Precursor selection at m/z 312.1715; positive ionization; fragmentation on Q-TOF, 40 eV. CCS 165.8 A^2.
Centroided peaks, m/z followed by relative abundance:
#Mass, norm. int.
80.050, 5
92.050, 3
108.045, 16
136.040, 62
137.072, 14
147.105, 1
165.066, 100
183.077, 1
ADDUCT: [M+H]+
FORMULA: C18H21N3O2
SMILES: Cc1nn(C)c(=O)c(C(=O)N2CC(C)Cc3ccccc32)c1C
